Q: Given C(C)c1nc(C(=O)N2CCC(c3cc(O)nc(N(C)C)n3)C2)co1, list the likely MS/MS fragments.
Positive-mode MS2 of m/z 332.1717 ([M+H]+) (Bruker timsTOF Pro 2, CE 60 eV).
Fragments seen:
mz,abundance,ion
71.0615,6,
78.0423,6,
94.0651,27,
95.0607,6,C5H7N2+
95.0729,6,
96.0443,100,C5H6NO+
104.0490,12,
110.0612,14,
113.0164,6,C7HN2+
122.0595,14,
124.0395,84,C6H6NO2+
142.0703,7,
147.0558,10,C8H7N2O+
147.0927,10,C9H11N2+
180.1117,23,
217.0954,12,
